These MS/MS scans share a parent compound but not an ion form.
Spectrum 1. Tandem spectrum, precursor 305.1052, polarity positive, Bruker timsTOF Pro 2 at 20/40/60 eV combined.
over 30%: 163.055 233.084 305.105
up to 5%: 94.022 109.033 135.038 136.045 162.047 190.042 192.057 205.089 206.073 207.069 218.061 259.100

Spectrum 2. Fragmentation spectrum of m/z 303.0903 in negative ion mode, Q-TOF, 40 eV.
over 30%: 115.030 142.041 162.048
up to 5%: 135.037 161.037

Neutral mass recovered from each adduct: 304.0979 from 305.1052 as [M+H]+, 304.0976 from 303.0903 as [M-H]-.
{"formula": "C14H13FN4O3", "fragments": "from the [M-H]- precursor, 162.048 C8H5FN3-; 142.041 C8H4N3-", "smiles": "O=C(NC1CC(C(=O)O)C1)c1ccc(-n2cncn2)c(F)c1", "name": "(1s,3s)-3-[3-fluoro-4-(1H-1,2,4-triazol-1-yl)benzamido]cyclobutane-1-carboxylic acid"}
